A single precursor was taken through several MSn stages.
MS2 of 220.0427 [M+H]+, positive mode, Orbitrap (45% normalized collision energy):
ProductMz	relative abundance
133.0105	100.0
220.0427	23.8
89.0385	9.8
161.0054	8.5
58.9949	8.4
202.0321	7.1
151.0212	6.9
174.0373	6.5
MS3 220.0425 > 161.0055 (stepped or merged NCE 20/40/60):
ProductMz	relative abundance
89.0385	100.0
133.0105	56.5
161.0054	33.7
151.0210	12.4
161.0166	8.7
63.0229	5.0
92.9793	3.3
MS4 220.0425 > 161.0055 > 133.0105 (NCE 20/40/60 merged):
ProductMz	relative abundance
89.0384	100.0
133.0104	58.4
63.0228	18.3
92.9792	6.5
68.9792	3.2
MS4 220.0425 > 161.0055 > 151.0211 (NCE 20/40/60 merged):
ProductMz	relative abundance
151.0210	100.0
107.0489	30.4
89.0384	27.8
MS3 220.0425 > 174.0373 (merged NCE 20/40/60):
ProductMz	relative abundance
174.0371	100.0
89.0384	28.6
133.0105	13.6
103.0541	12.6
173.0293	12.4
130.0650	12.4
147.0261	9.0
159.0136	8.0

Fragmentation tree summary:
C11H10NO2S+ -(C2H5NO)-> C9H5OS+ -(CO)-> C8H5S+
C11H10NO2S+ -(CH2O2)-> C10H8NS+
Neutral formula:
C11H9NO2S
Give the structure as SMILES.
Cc1nc(C(=O)O)c(-c2ccccc2)s1
